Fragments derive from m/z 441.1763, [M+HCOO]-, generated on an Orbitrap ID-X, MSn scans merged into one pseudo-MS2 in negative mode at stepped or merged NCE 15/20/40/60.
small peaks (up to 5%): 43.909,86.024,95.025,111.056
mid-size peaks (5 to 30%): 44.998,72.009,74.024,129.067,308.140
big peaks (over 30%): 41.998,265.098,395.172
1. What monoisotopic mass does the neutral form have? 396.1798
2. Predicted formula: C21H24N4O4
3. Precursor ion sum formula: C22H25N4O6-
4. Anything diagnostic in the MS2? 41.998 = cyanate
5. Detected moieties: amide, urea, benzene ring, morpholine
6. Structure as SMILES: Cc1ccc(C(=O)Nc2cccc(CNC(=O)N3CCOC(C(N)=O)C3)c2)cc1
